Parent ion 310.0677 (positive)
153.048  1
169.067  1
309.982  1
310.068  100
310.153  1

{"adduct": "[M+H]+", "candidate_formulas": "C13H15N3O2S2 (-0.5 ppm), C7H14F3N3O5S (-0.7 ppm), C12H11N3O7 (+2.3 ppm), C8H10F3N7OS (-5.0 ppm); 35 CHNOPSFCl formulas within 5 ppm", "formula": "C13H15N3O2S2", "instrument": "Orbitrap ID-X", "collision_energy": "NCE 15"}
